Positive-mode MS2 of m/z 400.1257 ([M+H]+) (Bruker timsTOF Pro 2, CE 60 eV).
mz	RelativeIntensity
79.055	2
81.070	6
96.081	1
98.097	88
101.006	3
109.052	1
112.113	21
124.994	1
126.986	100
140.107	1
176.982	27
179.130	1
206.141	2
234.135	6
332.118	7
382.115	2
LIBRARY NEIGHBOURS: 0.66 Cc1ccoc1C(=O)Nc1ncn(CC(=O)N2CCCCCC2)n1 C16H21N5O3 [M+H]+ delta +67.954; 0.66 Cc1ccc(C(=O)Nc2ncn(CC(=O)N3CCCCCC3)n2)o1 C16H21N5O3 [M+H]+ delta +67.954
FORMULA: C16H19F2N5O3S
FRAGMENTS: 234.135 C11H16N5O+, 176.982 C6H3F2O2S+, 112.113 C7H14N+, 98.097 C6H12N+, 81.070 C6H9+
SMILES: O=C(Nc1ncn(CC(=O)N2CCCCCC2)n1)c1sccc1OC(F)F
NAME: N-{1-[2-(azepan-1-yl)-2-oxoethyl]-1H-1,2,4-triazol-3-yl}-3-(difluoromethoxy)thiophene-2-carboxamide
